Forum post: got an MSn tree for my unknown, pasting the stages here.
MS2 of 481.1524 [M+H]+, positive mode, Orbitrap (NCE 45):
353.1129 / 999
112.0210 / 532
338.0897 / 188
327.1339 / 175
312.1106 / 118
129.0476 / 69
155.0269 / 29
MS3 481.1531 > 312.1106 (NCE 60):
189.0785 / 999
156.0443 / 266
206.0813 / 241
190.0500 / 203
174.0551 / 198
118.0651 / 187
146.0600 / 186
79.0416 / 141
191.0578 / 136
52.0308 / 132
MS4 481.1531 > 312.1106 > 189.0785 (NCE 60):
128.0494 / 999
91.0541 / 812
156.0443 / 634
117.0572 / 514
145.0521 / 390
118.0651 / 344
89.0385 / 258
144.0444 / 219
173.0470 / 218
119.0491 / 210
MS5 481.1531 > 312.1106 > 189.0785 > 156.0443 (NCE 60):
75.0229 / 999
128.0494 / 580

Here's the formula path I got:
C24H25N4O5S+ -(C7H9N2OS)-> C17H16N2O4+ -(C6H5NO2)-> C11H11NO2+ -(CH5O)-> C10H6NO+
FORMULA	C24H24N4O5S
CLASS	Organic oxygen compounds > Organooxygen compounds > Ethers
SMILES	COc1cc(Oc2ccnc3cc(OC)c(OC)cc23)ccc1NC(=O)NC(C)c1nccs1
